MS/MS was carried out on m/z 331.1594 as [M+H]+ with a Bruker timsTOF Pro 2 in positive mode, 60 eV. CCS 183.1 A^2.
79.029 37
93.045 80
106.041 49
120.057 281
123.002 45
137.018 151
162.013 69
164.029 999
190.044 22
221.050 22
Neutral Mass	330.1514
Candidate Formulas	C17H22N4OS (+2.1 ppm), C14H26N4OS2 (-8.1 ppm), C17H19FN4O2 (+8.8 ppm); 45 CHNOPSFCl formulas within 10 ppm
Formula	C17H22N4OS
Fragments	164.029 C7H6N3S+, 162.013 C7H4N3S+, 137.018 C6H5N2S+, 123.002 C5H3N2S+, 79.029 C4H3N2+
Smiles	CCC1CCC(N(C)C(=O)c2cnc(-c3ncccn3)s2)CC1
Name	N-(4-ethylcyclohexyl)-N-methyl-2-(pyrimidin-2-yl)-1,3-thiazole-5-carboxamide
